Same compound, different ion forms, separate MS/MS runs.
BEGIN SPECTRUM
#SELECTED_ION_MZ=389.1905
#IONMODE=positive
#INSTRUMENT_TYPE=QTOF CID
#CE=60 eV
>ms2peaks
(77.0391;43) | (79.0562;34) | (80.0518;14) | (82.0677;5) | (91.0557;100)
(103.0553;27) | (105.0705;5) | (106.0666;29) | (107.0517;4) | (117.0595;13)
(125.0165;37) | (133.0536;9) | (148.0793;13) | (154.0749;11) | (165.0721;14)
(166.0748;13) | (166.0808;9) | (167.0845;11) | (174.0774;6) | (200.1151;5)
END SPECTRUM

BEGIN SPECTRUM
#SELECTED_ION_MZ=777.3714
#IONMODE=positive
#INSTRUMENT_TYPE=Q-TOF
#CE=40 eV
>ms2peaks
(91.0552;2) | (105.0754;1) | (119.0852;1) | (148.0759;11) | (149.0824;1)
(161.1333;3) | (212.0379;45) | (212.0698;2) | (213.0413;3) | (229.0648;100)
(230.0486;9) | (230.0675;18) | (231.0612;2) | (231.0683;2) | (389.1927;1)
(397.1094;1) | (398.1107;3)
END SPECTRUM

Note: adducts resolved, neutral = 388.1832 from 389.1905 as [M+H]+; 388.1821 from 777.3714 as [2M+H]+.
{"formula": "C21H28N2O3S", "fragments": "from the [M+H]+ precursor, 117.0595 C5H11NS+; 106.0666 C7H8N+; 103.0553 C8H7+; 91.0557 C7H7+; 77.0391 C6H5+", "smiles": "CCCC(CCc1ccccc1)NS(=O)(=O)c1ccc(C)c(NC(C)=O)c1"}
